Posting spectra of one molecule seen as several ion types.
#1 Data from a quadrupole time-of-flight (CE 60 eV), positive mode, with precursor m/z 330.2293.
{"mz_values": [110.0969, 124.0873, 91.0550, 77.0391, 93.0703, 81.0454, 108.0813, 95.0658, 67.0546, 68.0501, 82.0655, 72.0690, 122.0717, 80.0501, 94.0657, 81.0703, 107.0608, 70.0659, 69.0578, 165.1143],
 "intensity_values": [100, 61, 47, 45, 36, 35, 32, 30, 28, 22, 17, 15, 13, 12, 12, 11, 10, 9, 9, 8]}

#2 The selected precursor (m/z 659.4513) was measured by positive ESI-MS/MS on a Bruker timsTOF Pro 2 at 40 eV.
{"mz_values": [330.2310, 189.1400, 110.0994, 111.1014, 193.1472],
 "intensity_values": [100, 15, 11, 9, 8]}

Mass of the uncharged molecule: 329.2220 from 330.2293 as [M+H]+, 329.2220 from 659.4513 as [2M+H]+.
{"formula": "C18H27N5O", "fragments": "from the [M+H]+ precursor, 124.0873 C6H10N3+, 110.0969 C7H12N+, 93.0703 C7H9+, 91.0550 C7H7+, 77.0391 C6H5+", "smiles": "CN(Cc1ncccn1)C1CCN(C(=O)C2CCC(C3CC3)N2)C1"}
